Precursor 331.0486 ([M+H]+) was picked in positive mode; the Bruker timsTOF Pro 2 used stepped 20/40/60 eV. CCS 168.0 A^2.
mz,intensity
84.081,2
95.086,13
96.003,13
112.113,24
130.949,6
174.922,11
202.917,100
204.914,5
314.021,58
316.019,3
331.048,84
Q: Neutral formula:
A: C13H19BrN2OS
Q: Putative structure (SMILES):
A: Cc1cc(C(=O)N2CCCCC2C(C)N)c(Br)s1
